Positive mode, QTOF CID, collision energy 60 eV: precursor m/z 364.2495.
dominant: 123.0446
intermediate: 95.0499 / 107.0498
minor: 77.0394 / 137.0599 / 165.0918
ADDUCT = [M+H]+
NEUTRAL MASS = 363.2410
FORMULA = C21H33NO4
GROUPS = tertiary amine, benzene ring, morpholine
SMILES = CCCOc1ccc(CN2CCOC3(CCOCC3)C2)c(OCCC)c1
